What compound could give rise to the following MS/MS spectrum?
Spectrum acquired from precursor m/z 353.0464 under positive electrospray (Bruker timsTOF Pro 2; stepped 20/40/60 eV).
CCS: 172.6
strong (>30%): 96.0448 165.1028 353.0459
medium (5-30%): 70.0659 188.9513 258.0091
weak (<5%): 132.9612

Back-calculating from [M+H]+, 353.0464 - 1.0073 yields a neutral mass of 352.0391 Da.
Against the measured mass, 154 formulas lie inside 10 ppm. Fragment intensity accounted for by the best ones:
C13H15Cl2FN2O4 -0.5 ppm, 95%
C9H14Cl2N8OS +0.8 ppm, 95%
C16H14Cl2N2O3 +2.8 ppm, 95%
Tied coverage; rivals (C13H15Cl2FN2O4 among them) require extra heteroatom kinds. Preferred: C16H14Cl2N2O3, +2.8 ppm, RDBE 10.
Major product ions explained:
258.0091 C11H10Cl2NO2+, loss of C5H5NO
188.9513 C7H3Cl2O2+, loss of C9H12N2O
165.1028 C9H13N2O+, loss of C7H2Cl2O2
132.9612 C5H3Cl2+, loss of C11H12N2O3
96.0448 C5H6NO+, loss of C11H9Cl2NO2
70.0659 C4H8N+, loss of C12H7Cl2NO3; pyrrolinium (proline/pyrrolidine immonium)
The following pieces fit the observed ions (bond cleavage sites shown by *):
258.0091 *C1CCN(C(=O)c2c(O)cc(Cl)cc2Cl)C1
188.9513 *C(=O)c1c(O)cc(Cl)cc1Cl
165.1028 *N1CCC(Oc2cccnc2)C1
96.0448 *Oc1cccnc1
With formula C16H14Cl2N2O3, the structure that explains the spectrum is Clc1cc(Cl)cc(O)c1C(=O)N1CCC(Oc2cccnc2)C1.
Be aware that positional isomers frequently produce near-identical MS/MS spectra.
